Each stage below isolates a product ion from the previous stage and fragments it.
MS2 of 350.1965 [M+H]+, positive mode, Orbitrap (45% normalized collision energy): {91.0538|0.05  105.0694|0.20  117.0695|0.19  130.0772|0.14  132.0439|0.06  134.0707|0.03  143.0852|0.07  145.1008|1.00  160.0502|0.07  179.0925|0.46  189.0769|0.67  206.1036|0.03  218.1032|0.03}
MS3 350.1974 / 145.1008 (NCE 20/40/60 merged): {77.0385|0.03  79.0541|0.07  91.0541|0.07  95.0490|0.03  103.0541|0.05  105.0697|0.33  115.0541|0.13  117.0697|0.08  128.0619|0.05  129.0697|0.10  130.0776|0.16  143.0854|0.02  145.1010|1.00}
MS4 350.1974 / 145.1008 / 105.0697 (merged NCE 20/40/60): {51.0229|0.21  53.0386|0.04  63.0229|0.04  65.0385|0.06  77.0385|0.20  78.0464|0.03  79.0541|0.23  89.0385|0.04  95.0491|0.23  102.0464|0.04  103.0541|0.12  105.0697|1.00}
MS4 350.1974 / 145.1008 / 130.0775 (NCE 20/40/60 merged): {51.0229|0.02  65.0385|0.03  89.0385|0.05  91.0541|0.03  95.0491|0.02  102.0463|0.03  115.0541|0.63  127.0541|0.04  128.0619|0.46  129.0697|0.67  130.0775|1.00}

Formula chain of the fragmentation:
C20H24N5O+, minus C9H11N5O gives C11H13+, minus C3H4 gives C8H9+
C20H24N5O+, minus C9H11N5O gives C11H13+, minus CH3 gives C10H10+
FORMULA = C20H23N5O
SMILES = Cc1cc(C)n2nc(CC(=O)N3CCCC3c3ccccc3C)nc2n1
